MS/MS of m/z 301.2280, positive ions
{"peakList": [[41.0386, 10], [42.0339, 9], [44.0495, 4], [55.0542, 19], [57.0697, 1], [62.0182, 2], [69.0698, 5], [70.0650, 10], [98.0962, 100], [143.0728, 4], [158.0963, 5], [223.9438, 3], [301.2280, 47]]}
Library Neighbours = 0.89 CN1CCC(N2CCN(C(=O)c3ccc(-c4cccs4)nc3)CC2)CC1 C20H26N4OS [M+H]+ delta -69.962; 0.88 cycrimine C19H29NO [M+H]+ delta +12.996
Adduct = [M+H]+
Neutral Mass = 300.2202
Formula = C19H28N2O
Fragments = 98.0962 C6H12N+; 70.0650 C4H8N+; 55.0542 C4H7+; 42.0339 C2H4N+; 41.0386 C3H5+
Smiles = O=C(CCN1CCCCC1)Nc1ccc(C2CCCC2)cc1
Instrument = Orbitrap ID-X, MSn scans merged into one pseudo-MS2
Collision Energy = NCE 20/30/40/60 merged
